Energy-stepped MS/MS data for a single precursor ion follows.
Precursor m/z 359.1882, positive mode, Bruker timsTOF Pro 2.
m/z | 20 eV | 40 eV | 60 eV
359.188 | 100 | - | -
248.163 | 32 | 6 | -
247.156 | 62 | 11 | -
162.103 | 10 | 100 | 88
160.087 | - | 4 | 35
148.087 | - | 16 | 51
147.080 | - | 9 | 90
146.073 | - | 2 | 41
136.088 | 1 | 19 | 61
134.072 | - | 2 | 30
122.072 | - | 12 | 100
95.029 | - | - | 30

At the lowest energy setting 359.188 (C19H24FN4O2+) is the base peak; at the highest, 122.072 (C6H8N3+) is.
Adduct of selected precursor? [M+H]+
Fragment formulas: 248.163 C15H22NO2+; 247.156 C13H19N4O+; 160.087 C9H10N3+; 148.087 C8H10N3+; 147.080 C10H11O+; 134.072 C7H8N3+; 122.072 C6H8N3+; 95.029 C6H4F+
Which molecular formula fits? C19H23FN4O2
Resolved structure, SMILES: CC(C)(Oc1ccc(F)cc1)C(=O)N1CCCC(c2ccnc(N)n2)C1
